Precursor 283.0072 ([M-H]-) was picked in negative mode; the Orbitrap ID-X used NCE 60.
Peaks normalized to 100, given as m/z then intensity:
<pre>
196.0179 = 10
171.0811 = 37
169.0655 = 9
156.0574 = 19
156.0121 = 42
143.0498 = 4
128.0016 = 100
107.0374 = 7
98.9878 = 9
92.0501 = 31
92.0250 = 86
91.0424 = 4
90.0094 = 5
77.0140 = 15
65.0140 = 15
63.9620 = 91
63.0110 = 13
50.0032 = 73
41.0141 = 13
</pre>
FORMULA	C10H9ClN4O2S
SMILES	Nc1ccc(S(=O)(=O)Nc2ccc(Cl)nn2)cc1
NAME	Sulfachloropyridazine
